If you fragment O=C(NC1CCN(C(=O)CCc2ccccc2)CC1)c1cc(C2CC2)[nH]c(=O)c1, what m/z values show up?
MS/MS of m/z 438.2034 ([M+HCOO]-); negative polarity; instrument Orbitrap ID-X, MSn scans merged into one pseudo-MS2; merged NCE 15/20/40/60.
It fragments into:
m/z (Th): 392.198,134.061,260.140,41.998,106.066,132.045,66.035,44.998,148.077,125.072
height: 100,73,16,8,6,4,3,3,2,2
annotation: C23H26N3O3-,C8H8NO-,C14H18N3O2-,CNO-,C7H8N-,C8H6NO-,C4H4N-,-,C9H10NO-,C6H9N2O-
